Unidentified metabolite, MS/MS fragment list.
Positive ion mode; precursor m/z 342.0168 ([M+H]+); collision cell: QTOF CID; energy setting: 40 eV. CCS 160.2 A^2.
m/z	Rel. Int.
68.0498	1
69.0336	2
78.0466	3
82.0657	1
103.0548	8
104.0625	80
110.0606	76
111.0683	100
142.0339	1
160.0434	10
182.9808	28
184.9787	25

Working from [M+H]+: M = 342.0168 - 1.0073 = 341.0095 Da.
Allowing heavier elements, C14H16BrNO2S fits at +3.0 ppm (RDBE 7).
Formulas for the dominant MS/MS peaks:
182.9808 C8H8Br+, loss of C6H9NO2S
160.0434 C6H10NO2S+, loss of C8H7Br
111.0683 C6H9NO+, loss of C8H8BrOS
110.0606 C6H8NO+, loss of C8H9BrOS
104.0625 C8H8+, loss of C6H9BrNO2S
103.0548 C8H7+, loss of C6H10BrNO2S
78.0466 C6H6+, loss of C8H11BrNO2S
Product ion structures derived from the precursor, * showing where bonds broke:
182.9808 *C(C)c1cccc(Br)c1
160.0434 *S(=O)Cc1nc(C)c(C)o1
111.0683 *Cc1nc(C)c(C)o1
110.0606 *Cc1nc(C)c(C)o1
Confirmed: Cc1nc(CS(=O)C(C)c2cccc(Br)c2)oc1C (C14H16BrNO2S).
